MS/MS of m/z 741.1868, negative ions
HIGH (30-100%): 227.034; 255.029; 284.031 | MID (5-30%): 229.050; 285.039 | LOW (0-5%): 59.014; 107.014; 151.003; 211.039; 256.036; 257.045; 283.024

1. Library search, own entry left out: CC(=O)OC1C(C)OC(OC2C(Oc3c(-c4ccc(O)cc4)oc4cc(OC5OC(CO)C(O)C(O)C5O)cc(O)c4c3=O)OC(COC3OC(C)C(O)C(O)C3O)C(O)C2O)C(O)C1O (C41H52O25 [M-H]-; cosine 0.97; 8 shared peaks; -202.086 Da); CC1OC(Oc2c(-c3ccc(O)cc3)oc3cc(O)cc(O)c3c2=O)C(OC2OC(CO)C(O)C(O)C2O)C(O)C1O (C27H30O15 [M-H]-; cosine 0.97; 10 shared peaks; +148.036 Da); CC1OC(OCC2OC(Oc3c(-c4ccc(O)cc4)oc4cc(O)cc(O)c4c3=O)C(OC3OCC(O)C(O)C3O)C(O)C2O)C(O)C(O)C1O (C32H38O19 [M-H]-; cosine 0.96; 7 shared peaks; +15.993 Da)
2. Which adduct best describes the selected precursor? [M-H]-
3. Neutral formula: C32H38O20
4. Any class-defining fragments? 151.003 = flavonoid A-ring RDA ion (1,3A-); 59.014 = acetate or sugar cross-ring ion
5. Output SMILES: O=c1c(OC2OC(CO)C(O)C(OC3OC(CO)C(O)C(O)C3OC3OCC(O)C(O)C3O)C2O)c(-c2ccc(O)cc2)oc2cc(O)cc(O)c12
6. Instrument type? Orbitrap ID-X
7. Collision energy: stepped or merged NCE 20/45/60
